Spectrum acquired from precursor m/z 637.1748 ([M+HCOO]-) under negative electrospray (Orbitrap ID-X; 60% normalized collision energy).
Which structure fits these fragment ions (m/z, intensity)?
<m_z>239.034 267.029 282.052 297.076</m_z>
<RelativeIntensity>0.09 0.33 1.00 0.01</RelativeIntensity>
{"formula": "C28H32O14", "smiles": "COc1ccc(-c2coc3c(OC)c(OC4OC(COC5OCC(O)(CO)C5O)C(O)C(O)C4O)ccc3c2=O)cc1", "main_genus": "Glycosmis"}
